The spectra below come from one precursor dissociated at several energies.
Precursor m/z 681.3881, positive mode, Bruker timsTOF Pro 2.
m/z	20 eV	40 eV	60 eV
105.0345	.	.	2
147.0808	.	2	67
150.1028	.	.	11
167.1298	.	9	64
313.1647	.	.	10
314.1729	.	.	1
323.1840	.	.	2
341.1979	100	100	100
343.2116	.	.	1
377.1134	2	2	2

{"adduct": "[2M+H]+", "fragments": "341.1979 C19H25N4O2+; 313.1647 C17H21N4O2+; 167.1298 C8H15N4+; 150.1028 C8H12N3+; 147.0808 C10H11O+", "formula": "C19H24N4O2", "smiles": "Cn1c(CNC(=O)C2(c3ccccc3)CCCO2)nnc1C1CCC1"}
